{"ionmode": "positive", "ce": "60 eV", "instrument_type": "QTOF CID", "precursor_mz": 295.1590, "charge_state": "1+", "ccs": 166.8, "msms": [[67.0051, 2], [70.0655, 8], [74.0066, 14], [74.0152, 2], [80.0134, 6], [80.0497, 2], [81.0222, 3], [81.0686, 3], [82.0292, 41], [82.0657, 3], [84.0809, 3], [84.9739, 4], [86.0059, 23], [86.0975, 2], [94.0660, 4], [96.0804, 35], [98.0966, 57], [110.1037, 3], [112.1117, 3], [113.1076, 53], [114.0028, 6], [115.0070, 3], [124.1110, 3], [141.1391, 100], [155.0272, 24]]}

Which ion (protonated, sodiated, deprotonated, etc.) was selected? [M+H]+. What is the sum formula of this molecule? C14H22N4OS. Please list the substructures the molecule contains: amide; tertiary amine; aniline nitrogen; pyrrolidine. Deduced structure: CNc1snc(C)c1C(=O)N1CCC2CCC(C1)N2C.
